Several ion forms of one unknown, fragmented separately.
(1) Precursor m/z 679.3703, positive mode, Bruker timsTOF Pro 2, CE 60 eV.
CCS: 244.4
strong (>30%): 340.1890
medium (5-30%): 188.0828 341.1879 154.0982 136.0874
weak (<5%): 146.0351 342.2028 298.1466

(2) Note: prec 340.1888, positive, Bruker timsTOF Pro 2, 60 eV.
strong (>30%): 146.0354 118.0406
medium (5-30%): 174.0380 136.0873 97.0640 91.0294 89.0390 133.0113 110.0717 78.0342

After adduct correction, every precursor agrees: 339.1815 from 679.3703 as [2M+H]+, 339.1815 from 340.1888 as [M+H]+.
- State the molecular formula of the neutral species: C17H21N7O
- Which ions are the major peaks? from the [M+H]+ precursor, 146.0354 C7H4N3O+; 136.0873 C7H10N3+; 118.0406 C6H4N3+; 110.0717 C5H8N3+; 91.0294 C5H3N2+
- Structure, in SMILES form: c1c(C(=O)NC2CCc3nnc(C)n3C2)cnc2c1cnn2C(C)C
